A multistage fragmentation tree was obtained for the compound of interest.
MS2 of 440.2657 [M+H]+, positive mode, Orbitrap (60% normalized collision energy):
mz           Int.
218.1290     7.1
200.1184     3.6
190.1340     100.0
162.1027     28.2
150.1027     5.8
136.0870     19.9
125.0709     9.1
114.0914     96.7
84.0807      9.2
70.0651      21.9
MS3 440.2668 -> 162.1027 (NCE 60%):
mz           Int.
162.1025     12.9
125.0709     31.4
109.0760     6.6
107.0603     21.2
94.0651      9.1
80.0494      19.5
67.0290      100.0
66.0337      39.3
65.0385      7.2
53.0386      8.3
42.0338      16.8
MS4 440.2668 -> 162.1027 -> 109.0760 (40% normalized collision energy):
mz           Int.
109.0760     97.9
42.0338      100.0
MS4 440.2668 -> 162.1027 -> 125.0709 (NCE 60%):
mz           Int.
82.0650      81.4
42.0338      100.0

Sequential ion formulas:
C24H34N5O3+ -(C15H22N2O3)-> C9H12N3+ -(C3H3N)-> C6H9N2+
Q: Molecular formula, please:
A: C24H33N5O3
Q: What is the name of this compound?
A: EiM08-38574
Q: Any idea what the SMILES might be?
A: C1CC(C(=O)Nc2ccccc2OCCN2CCOCC2)CN(c2nc(C)cc(C)n2)C1
